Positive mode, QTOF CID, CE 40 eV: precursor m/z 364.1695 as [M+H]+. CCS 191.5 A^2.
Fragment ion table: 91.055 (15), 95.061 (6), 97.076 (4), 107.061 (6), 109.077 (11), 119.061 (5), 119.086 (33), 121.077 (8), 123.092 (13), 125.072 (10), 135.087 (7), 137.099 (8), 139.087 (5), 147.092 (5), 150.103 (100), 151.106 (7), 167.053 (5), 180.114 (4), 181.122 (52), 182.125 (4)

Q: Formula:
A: C18H25N3O3S
Q: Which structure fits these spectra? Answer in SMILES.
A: c1ccc(S(=O)(=O)N2CCOC(c3cnn(CC)c3)C2)cc1C(C)C
